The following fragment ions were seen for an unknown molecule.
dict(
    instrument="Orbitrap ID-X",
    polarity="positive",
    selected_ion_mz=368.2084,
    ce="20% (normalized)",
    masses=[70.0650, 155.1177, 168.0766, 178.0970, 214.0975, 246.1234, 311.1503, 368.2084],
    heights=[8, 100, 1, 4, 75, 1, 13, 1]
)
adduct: [M+H]+
formula: C20H25N5O2
smiles: n1(-c2ccc(C)cc2)nc(NC(=O)N2CCCC2C(=O)NC2CC2)cc1C
name: N2-cyclopropyl-N1-[5-methyl-1-(4-methylphenyl)-1H-pyrazol-3-yl]pyrrolidine-1,2-dicarboxamide
